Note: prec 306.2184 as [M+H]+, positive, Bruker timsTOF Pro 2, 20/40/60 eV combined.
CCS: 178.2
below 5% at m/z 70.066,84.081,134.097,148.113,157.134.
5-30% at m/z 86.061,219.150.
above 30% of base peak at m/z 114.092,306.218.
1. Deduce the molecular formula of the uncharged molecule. C17H27N3O2
2. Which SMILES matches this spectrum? CCc1cccc(NC(=O)CN(C)CCN2CCOCC2)c1
3. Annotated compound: N-(3-ethylphenyl)-2-{methyl[2-(morpholin-4-yl)ethyl]amino}acetamide
